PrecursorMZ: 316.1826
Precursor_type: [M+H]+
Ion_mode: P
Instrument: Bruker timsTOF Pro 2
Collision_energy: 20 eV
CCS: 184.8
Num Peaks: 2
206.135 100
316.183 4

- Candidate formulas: C18H22FN3O (+2.0 ppm), C21H21N3 (+5.6 ppm), C12H27ClFN3O3 (+9.0 ppm); 22 CHNOPSFCl formulas within 10 ppm
- From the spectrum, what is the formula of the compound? C18H22FN3O
- Annotate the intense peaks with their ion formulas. 206.135 C13H17FN+
- Top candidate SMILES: Fc1ccc(CC2CCN(Cc3nnc(C4CC4)o3)CC2)cc1
